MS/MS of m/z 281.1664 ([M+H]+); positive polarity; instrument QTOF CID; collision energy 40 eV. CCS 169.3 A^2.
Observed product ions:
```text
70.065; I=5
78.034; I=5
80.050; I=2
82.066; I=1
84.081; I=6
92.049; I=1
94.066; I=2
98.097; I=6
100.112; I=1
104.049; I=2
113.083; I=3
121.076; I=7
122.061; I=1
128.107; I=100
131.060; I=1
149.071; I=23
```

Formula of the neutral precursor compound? C15H21FN2O2. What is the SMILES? Cc1ccc(NC(=O)C(C)N2CCOC(C)C2)cc1F.
